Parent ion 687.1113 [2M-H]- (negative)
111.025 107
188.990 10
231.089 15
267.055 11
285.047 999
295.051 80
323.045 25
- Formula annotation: C12H13FN4O5S
- What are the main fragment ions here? 295.051 C11H11N4O4S-; 285.047 C10H10FN4O3S-
- Ring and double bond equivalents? 8
- Best-matching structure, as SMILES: c1(CNS(=O)(=O)c2ccc(OCC(=O)O)c(F)c2)ncnn1C
- Instrument: Bruker timsTOF Pro 2
- Which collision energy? 60 eV
- Collision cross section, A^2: 227.6
